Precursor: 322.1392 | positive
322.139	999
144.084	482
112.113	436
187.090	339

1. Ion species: [M+H]+
2. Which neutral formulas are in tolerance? C13H21F2N3O2S (-1.0 ppm), C9H20N7O4P (+1.5 ppm), C8H22ClF2N7S (+1.6 ppm), C16H20FN3OS (+2.5 ppm), C11H23N5O2S2 (+8.1 ppm); 40 CHNOPSFCl formulas within 10 ppm
3. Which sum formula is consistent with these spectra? C16H20FN3OS
4. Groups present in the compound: tertiary amine; thioether; benzene ring; piperidine; aryl fluoride
5. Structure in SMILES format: C(c1nnc(SCC2CCCN(C)C2)o1)c1ccccc1F
6. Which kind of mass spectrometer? Bruker timsTOF Pro 2
7. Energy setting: 20 eV
8. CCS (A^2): 177.1
